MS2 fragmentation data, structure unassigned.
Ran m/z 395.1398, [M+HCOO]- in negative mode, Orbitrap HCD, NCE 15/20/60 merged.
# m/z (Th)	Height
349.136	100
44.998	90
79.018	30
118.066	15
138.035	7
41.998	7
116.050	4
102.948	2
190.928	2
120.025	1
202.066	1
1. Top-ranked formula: C21H19FN2O2
2. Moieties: amide; aniline nitrogen; benzene ring; furan; aryl fluoride
3. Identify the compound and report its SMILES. O=C(NCC(c1ccco1)N1CCc2ccccc21)c1cccc(F)c1
